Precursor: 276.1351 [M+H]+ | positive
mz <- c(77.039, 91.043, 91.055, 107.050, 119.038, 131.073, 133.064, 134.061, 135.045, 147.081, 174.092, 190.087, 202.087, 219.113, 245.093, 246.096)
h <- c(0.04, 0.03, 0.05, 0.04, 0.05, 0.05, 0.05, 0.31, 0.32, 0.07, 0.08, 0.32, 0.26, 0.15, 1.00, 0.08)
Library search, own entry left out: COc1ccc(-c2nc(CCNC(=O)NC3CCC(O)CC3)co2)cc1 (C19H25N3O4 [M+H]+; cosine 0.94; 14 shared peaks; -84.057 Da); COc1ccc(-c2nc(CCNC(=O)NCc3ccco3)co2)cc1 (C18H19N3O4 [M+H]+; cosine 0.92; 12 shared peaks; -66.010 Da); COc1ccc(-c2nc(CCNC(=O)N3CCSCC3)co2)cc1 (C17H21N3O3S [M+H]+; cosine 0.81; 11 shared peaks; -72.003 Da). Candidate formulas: C14H17N3O3 (+3.0 ppm), C10H21F3NO2P (+5.9 ppm), C8H18N7O2P (+6.8 ppm), C14H17F4N (-6.9 ppm), C9H17F4N3O2 (+7.8 ppm); 17 CHNOPSFCl formulas within 10 ppm. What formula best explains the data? C14H17N3O3. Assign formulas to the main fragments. 245.093 C13H13N2O3+; 219.113 C12H15N2O2+; 202.087 C12H12NO2+; 190.087 C11H12NO2+; 134.061 C8H8NO+. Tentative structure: CNC(=O)NCCc1coc(-c2ccc(OC)cc2)n1. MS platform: Bruker timsTOF Pro 2. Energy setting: 20/40/60 eV combined. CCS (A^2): 161.2.
